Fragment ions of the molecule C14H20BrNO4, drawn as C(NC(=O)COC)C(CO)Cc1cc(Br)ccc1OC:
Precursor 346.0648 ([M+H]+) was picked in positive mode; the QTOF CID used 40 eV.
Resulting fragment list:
90.0469 6
91.0543 6
92.0625 11
117.0701 9
129.0699 9
145.0652 35
159.0808 24
160.0885 100
168.9652 65
170.9806 10
196.9711 6
198.9756 50
